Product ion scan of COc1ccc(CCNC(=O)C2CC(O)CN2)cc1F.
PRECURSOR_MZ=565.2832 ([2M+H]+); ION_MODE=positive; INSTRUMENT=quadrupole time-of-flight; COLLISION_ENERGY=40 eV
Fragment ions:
283.146  100 / 86.060  47 / 170.098  9 / 170.103  3 / 68.049  2
CCS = 217.3
